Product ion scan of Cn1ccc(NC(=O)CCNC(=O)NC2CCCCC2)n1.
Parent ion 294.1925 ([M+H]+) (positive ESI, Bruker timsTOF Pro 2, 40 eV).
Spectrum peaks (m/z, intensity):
**30-100%** 98.0714
**5-30%** 122.0718, 134.0715, 140.0825, 152.0826
**0-5%** 81.0447, 83.0855, 124.0510, 177.0780
Ion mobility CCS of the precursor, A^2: 175.1
